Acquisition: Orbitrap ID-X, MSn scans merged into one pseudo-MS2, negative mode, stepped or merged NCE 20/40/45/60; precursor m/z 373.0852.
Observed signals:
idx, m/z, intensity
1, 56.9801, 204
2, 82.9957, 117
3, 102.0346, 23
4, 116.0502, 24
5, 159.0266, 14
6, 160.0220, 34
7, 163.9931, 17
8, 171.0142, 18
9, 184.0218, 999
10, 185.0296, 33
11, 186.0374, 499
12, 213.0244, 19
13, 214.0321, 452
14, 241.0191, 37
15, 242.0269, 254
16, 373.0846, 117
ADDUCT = [M-H]-
PRECURSOR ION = C18H17N2O5S-
FRAGMENTS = 242.0269 C13H8NO2S-, 214.0321 C12H8NOS-, 82.9957 C4H3S-
FORMULA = C18H18N2O5S
RDBE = 11
GROUPS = lactam; ketone; alcohol; pyridine; thiophene
SMILES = O=C(C1=C(O)C(=O)N(CCOCCO)C1c1ccccn1)c1cccs1
NAME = 4-hydroxy-1-[2-(2-hydroxyethoxy)ethyl]-2-pyridin-2-yl-3-(thiophene-2-carbonyl)-2H-pyrrol-5-one
